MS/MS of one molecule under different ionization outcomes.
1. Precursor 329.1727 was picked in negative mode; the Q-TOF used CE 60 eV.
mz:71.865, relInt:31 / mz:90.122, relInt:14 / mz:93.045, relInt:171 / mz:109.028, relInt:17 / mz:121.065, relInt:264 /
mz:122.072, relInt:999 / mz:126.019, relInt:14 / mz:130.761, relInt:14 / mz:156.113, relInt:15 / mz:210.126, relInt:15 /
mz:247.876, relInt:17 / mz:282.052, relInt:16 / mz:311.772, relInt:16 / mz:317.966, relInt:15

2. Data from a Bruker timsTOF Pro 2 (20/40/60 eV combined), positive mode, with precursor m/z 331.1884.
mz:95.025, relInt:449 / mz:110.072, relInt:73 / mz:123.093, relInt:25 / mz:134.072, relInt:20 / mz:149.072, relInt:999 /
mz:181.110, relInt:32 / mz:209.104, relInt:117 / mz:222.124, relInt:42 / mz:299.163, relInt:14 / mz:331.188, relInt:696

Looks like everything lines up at 330.1800 from 329.1727 as [M-H]-; 330.1811 from 331.1884 as [M+H]+ neutral.
formula: C16H22N6O2
fragments: from the [M-H]- precursor, 122.072 C6H8N3-; 93.045 C5H5N2-
smiles: COC1CC(c2nc(C)n[nH]2)N(C(=O)c2cnn(C3CCC3)c2)C1
